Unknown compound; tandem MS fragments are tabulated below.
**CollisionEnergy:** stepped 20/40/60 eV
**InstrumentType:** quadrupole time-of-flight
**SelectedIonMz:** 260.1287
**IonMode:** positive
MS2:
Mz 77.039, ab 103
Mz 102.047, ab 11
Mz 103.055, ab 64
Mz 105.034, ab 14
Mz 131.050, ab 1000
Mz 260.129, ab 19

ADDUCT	[M+H]+
FORMULA	C15H17NO3
GROUPS	carboxylic acid, tertiary amine, benzene ring, piperidine, furan
SMILES	C1(C(=O)O)CCCN(Cc2cc3ccccc3o2)C1
